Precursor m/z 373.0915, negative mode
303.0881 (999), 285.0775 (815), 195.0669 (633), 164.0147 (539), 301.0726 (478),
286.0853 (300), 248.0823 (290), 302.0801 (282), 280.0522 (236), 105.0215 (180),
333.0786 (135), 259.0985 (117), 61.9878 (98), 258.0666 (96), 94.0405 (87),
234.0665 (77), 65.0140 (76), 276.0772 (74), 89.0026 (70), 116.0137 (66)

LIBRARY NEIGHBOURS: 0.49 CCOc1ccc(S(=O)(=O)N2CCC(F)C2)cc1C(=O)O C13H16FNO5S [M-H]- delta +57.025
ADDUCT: [M-H]-
NEUTRAL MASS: 374.0991
CANDIDATE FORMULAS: C18H13F3N4O2 (-0.8 ppm), C13H11FN10O3 (-3.2 ppm), C15H14F4N4O3 (-3.8 ppm); 72 CHNOPSFCl formulas within 5 ppm
FORMULA: C18H13F3N4O2
FRAGMENTS: 333.0786 C18H10FN4O2-, 303.0881 C17H11N4O2-, 301.0726 C17H9N4O2-, 285.0775 C17H9N4O-, 195.0669 C11H7N4-
SMILES: c1(NC(=O)c2cccc(Nc3ncccn3)c2)ccc(OC(F)F)cc1F
INSTRUMENT: Orbitrap ID-X
COLLISION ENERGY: NCE 60
